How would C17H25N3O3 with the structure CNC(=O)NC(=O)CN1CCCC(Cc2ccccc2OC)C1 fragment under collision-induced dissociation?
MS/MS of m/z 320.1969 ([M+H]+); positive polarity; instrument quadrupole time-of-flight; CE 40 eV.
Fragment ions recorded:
+++ (over 30%)	121.0655, 218.1545
++ (5 to 30%)	91.0553, 289.1554
+ (up to 5%)	84.0820, 93.0709, 96.0820, 115.0515, 135.0813, 147.0812, 161.0968, 263.1758
Collision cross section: 178.6
